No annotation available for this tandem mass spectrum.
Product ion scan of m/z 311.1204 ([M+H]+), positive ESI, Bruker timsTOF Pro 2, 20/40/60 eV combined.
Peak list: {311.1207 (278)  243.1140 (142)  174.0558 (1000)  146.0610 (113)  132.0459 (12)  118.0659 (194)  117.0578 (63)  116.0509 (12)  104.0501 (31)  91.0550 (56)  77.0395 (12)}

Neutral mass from [M+H]+: 311.1204 - 1.0073 = 310.1131 Da.
Taking C15H16F2N2O3 from the 45 candidates at 10 ppm (+0.7 ppm error, RDBE 8).
Which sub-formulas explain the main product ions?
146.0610 C6H9FNO2+, loss of C9H8FNO
118.0659 C5H9FNO+, loss of C10H8FNO2
117.0578 C8H7N+, loss of C7H10F2NO3
104.0501 C4H7FNO+, loss of C11H10FNO2
91.0550 C4H8FO+, loss of C11H9FN2O2
Record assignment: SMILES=c1(C(=O)N2CCC(OC(F)F)C2)ccc2c(c1)CCC(=O)N2; formula=C15H16F2N2O3
